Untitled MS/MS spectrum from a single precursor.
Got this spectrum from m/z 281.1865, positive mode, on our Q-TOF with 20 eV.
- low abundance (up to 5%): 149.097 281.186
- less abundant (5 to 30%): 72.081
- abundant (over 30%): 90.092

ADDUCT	[M+H]+
FORMULA	C15H24N2O3
GROUPS	alcohol; urea; benzene ring
SMILES	CC(C)Oc1cccc(CNC(=O)N(C)C(C)CO)c1
NAME	3-[(2R)-1-hydroxypropan-2-yl]-3-methyl-1-{[3-(propan-2-yloxy)phenyl]methyl}urea
